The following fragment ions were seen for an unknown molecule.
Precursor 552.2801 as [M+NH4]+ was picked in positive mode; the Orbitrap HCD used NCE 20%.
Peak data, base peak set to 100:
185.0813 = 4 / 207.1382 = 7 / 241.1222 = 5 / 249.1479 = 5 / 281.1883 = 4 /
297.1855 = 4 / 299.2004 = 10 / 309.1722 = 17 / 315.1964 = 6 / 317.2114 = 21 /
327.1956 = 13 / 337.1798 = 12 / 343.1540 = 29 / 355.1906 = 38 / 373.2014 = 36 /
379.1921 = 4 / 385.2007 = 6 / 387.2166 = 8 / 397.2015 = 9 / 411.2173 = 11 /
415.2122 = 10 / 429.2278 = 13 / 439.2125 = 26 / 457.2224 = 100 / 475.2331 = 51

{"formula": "C28H38O10", "smiles": "CC1(C)C(=O)CC(O)C2(C)C1C(O)C(OC(C)=O)C1(C)C3C(=O)OC(C)(C(=O)OC)C(=O)C3(C)C(=C)CC21"}
